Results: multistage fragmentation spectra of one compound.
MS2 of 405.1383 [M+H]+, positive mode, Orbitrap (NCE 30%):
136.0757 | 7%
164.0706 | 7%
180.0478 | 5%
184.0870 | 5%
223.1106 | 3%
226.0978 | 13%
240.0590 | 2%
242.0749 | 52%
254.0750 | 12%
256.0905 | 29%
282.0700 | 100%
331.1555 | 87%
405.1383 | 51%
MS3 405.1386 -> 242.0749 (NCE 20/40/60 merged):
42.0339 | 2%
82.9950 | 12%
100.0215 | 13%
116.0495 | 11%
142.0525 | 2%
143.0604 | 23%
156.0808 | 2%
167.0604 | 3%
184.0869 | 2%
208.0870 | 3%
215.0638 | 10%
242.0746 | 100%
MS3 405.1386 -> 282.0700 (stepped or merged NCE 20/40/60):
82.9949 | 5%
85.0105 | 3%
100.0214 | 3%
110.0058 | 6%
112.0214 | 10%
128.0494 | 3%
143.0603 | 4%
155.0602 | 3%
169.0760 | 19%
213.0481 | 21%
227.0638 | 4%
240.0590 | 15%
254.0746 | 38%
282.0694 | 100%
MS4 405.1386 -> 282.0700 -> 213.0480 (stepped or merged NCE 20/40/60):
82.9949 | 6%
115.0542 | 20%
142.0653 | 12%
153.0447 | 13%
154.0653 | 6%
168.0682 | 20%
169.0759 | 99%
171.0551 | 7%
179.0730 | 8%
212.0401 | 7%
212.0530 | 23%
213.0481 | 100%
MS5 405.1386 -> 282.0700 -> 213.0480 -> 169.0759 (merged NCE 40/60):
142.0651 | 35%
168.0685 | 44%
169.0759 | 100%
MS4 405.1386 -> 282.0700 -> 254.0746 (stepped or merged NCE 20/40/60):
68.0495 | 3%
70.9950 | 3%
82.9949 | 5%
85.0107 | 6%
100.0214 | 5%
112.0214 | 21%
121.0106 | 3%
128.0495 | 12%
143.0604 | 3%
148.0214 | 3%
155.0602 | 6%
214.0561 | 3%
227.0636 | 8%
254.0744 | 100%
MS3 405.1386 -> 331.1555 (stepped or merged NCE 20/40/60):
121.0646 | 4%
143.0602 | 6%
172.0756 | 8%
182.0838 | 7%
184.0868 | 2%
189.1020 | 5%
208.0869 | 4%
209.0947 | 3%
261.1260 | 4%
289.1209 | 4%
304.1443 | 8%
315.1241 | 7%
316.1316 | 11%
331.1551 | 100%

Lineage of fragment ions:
C22H21N4O2S+ -(C9H9NO2)-> C13H12N3S+
C22H21N4O2S+ -(C7H9NO)-> C15H12N3OS+ -(CO)-> C14H12N3S+
FORMULA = C22H20N4O2S
SMILES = COc1ccc(NC(=O)CSc2cc(C)nc3c(-c4ccccc4)cnn23)cc1
